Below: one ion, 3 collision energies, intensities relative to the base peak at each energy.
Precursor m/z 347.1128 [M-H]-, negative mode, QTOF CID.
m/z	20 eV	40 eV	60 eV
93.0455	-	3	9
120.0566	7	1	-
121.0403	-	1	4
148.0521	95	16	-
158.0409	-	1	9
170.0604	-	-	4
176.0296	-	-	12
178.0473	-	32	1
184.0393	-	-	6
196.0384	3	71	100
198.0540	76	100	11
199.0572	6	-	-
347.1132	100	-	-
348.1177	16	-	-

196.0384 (C10H5F3N-) becomes the base peak at high energy, while 347.1132 (C17H14F3N4O-) holds that role at low energy.
1. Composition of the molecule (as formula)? C17H15F3N4O
2. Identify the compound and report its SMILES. Cc1nccc(CNC(=O)c2cc3cc(C(F)(F)F)ccc3n2C)n1
